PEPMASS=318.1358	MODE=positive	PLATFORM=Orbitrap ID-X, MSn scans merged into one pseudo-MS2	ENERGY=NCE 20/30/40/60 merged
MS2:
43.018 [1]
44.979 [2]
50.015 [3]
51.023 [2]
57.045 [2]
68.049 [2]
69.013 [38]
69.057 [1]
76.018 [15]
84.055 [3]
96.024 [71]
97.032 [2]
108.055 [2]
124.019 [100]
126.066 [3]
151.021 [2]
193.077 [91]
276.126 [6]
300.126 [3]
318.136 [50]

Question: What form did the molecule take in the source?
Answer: [M+H]+
Question: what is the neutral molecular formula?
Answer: C15H16FN5O2
Question: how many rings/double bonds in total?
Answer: 10
Question: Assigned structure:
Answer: CC(=O)Nc1cnn(C2CCN(C(=O)c3ccncc3F)C2)c1
